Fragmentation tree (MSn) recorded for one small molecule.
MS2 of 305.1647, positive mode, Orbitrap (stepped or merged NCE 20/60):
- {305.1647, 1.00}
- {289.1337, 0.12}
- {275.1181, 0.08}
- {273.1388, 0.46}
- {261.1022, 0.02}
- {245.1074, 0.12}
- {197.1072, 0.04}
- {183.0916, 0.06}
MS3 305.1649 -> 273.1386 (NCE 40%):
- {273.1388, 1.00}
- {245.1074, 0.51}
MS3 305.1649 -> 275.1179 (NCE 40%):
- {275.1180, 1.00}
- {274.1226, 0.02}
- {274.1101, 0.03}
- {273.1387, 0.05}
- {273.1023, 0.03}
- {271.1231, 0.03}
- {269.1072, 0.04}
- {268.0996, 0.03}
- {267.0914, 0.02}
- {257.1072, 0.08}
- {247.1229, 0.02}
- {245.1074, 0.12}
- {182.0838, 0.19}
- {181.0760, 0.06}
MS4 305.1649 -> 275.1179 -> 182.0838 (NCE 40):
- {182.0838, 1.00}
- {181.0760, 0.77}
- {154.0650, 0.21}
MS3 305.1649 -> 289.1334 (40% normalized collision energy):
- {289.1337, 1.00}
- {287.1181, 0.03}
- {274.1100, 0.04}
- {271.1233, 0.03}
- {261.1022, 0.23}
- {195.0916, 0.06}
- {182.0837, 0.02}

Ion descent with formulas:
C20H21N2O+ -(CH4O)-> C19H17N2+
C20H21N2O+ -(C2H6)-> C18H15N2O+ -(C6H5O)-> C12H10N2+
C20H21N2O+ -(CH4)-> C19H17N2O+
What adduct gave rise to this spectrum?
[M+H]+
Elemental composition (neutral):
C20H20N2O
What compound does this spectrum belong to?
N-(2-methoxyphenyl)-1,2,3,4-tetrahydroacridin-9-amine
What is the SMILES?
COc1ccccc1Nc1c2c(nc3ccccc13)CCCC2
